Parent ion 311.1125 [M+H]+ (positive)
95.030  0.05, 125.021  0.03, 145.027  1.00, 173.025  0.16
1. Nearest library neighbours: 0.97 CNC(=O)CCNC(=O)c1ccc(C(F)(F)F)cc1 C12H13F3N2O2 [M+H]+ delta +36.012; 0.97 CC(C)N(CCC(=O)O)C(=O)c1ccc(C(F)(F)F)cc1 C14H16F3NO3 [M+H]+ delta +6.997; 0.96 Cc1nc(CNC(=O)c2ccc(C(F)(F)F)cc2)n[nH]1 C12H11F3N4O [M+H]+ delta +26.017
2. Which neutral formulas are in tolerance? C14H13F3N4O (+3.5 ppm), C10H19ClF4N2O2 (-6.1 ppm), C14H19N2O4P (-9.7 ppm); 46 CHNOPSFCl formulas within 10 ppm
3. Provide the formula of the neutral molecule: C14H13F3N4O
4. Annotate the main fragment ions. 145.027 C7H4F3+
5. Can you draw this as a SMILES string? c1cc(C(F)(F)F)ccc1C(=O)NCc1nncn1C1CC1
6. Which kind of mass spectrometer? Bruker timsTOF Pro 2
7. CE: 60 eV
8. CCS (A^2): 172.6
